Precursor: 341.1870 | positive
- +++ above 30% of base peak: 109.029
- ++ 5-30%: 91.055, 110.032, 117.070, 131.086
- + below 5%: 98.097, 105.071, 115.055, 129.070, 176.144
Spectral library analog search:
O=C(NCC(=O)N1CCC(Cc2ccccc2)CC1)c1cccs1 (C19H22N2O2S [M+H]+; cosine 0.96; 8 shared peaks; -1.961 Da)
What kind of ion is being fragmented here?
[M+H]+
Which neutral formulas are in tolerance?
C18H29O4P (-1.8 ppm), C20H24N2O3 (+3.0 ppm), C17H28ClF3O (+4.8 ppm), C15H25ClN6O (+5.5 ppm), C25H24O (-8.8 ppm); 41 CHNOPSFCl formulas within 10 ppm
Chemical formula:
C20H24N2O3
Diagnostic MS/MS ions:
91.055 = benzyl/tropylium
Propose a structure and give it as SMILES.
Cc1occc1C(=O)NCC(=O)N1CCCC(c2ccccc2)CC1
What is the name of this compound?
2-methyl-N-[2-oxo-2-(4-phenylazepan-1-yl)ethyl]furan-3-carboxamide
Which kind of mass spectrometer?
Bruker timsTOF Pro 2
Energy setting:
60 eV
